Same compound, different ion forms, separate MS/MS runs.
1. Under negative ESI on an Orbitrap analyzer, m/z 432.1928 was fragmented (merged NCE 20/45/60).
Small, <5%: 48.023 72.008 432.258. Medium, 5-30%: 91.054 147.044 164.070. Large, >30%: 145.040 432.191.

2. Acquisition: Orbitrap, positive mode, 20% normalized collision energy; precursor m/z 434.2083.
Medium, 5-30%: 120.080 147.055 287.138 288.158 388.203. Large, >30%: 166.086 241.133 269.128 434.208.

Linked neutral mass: 433.2001 from 432.1928 as [M-H]-; 433.2010 from 434.2083 as [M+H]+
- Neutral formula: C25H27N3O4
- Interpreted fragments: from the [M+H]+ precursor, 269.128 C16H17N2O2+, 241.133 C15H17N2O+, 166.086 C9H12NO2+, 147.055 C8H7N2O+, 120.080 C8H10N+
- Which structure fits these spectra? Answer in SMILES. O=C(NC(Cc1ccccc1)C(=O)O)C1CCC(Cn2cnc3ccccc3c2=O)CC1
